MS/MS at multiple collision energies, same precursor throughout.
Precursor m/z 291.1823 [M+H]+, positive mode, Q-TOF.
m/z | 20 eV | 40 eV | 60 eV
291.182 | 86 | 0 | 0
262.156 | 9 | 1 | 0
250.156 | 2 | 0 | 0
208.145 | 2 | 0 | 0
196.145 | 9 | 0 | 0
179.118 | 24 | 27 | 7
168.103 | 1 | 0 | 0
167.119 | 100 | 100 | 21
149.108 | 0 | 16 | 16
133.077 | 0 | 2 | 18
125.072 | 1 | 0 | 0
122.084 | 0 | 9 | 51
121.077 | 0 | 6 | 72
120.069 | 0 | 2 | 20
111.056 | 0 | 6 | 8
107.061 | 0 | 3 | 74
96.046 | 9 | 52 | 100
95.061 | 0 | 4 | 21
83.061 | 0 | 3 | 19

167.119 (C9H15N2O+) dominates at low energy and 96.046 (C5H6NO+) at high energy.
Fragments: 179.118 C10H15N2O+; 167.119 C9H15N2O+; 149.108 C9H13N2+; 133.077 C8H9N2+; 122.084 C7H10N2+; 121.077 C7H9N2+; 120.069 C7H8N2+; 107.061 C6H7N2+
Formula: C15H22N4O2
Smiles: Cc1ncc(CNCC2CCCOC2c2nccn2C)o1
